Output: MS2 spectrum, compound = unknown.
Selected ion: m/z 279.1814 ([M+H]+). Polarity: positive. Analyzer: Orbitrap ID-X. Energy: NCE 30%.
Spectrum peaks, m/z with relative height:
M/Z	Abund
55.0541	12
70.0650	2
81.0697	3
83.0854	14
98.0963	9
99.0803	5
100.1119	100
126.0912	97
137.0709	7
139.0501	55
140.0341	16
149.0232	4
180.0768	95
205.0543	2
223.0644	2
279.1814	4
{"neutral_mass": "278.1743", "fragments": "180.0768 C8H10N3O2+; 126.0912 C7H12NO+; 100.1119 C6H14N+", "formula": "C14H22N4O2", "rdbe": "6", "smiles": "Cc1nnc(C2CC(NC(=O)N3CCCCCC3)C2)o1"}
